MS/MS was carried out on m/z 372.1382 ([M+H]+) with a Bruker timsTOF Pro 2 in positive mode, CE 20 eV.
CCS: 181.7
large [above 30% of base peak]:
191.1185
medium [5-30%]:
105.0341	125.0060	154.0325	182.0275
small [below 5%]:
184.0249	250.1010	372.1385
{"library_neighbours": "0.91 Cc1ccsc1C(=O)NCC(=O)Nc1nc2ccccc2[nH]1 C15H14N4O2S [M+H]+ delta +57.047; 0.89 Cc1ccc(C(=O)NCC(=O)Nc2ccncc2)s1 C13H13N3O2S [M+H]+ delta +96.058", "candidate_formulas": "C19H21N3O3S (+1.5 ppm), C17H23F2N3S2 (+2.1 ppm), C8H18F5N7O4 (-8.4 ppm), C14H25ClF2N3O2P (-8.6 ppm); 94 CHNOPSFCl formulas within 10 ppm", "formula": "C19H21N3O3S", "fragments": "191.1185 C11H15N2O+, 182.0275 C8H8NO2S+, 154.0325 C7H8NOS+, 125.0060 C6H5OS+, 105.0341 C7H5O+", "rdbe": "11", "groups": "amide, benzene ring, piperazine, thiophene", "smiles": "Cc1ccc(C(=O)NCC(=O)N2CCN(C(=O)c3ccccc3)CC2)s1"}
